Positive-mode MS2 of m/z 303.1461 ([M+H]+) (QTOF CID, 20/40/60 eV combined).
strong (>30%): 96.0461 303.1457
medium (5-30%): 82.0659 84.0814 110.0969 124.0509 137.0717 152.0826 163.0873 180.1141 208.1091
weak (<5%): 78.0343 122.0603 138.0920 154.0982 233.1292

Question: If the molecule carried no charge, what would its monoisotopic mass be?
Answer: 302.1379
Question: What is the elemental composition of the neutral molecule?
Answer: C15H18N4O3
Question: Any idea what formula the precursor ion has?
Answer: C15H19N4O3+
Question: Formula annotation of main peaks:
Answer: 96.0461 C5H6NO+, 84.0814 C5H10N+, 82.0659 C5H8N+
Question: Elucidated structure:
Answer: CC(Oc1cccnc1)C(=O)N1CCCCC1c1ncon1
